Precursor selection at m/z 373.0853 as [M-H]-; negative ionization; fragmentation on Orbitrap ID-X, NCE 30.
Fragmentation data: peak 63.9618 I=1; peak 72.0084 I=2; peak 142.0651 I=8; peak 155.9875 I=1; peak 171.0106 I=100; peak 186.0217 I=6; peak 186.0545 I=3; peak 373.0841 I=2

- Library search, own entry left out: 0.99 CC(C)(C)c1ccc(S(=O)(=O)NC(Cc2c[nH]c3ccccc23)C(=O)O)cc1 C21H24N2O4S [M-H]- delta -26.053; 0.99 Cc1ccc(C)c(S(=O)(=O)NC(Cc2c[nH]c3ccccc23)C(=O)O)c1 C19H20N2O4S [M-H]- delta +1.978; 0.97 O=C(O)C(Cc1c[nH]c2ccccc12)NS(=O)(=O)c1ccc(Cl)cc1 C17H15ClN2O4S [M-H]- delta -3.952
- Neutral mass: 374.0936
- Formula: C18H18N2O5S
- Total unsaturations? 11
- Structure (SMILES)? COc1ccc(S(=O)(=O)NC(Cc2c[nH]c3ccccc23)C(=O)O)cc1
- Name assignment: N-[(4-methoxyphenyl)sulfonyl]tryptophan
